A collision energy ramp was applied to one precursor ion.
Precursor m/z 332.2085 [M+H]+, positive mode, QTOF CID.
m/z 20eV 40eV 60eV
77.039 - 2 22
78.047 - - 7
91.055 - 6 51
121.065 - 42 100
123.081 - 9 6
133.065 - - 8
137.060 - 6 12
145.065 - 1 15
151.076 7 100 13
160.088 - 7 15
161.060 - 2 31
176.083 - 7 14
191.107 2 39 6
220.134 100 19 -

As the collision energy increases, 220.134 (C13H18NO2+) gives way to 121.065 (C8H9O+) as the dominant ion.
FORMULA: C17H25N5O2
NAME: 5-{[2-(2,5-dimethoxyphenyl)pyrrolidin-1-yl]methyl}-1-propyl-1H-1,2,3,4-tetrazole
SMILES: CCCn1nnnc1CN1CCCC1c1cc(OC)ccc1OC
